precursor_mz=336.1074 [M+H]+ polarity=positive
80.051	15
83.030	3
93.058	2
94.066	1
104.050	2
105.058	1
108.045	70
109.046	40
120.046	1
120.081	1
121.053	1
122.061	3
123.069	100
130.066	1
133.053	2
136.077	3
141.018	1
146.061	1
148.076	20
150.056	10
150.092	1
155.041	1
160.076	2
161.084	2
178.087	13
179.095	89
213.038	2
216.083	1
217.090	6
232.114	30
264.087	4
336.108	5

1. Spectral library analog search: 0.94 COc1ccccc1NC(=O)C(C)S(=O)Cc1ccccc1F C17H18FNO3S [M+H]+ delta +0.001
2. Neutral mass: 335.0991
3. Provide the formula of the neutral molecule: C17H18FNO3S
4. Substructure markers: 109.046 = fluorobenzyl
5. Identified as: 2-[(3-fluorophenyl)methanesulfinyl]-N-(2-methoxyphenyl)propanamide
6. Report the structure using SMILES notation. c1(NC(=O)C(C)S(=O)Cc2cccc(F)c2)ccccc1OC
7. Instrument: Bruker timsTOF Pro 2
8. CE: stepped 20/40/60 eV
9. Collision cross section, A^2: 169.4
